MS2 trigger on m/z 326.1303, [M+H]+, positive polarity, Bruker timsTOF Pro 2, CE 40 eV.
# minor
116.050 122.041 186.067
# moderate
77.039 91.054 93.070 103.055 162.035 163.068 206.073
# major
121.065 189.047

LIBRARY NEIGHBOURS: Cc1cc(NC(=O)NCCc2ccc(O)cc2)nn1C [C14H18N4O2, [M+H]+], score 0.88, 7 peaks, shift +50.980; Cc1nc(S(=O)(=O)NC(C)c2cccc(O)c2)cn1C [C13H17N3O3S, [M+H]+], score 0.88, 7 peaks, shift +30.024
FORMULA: C18H16FN3O2
SMILES: CC(NC(=O)c1c[nH]nc1-c1ccccc1F)c1cccc(O)c1
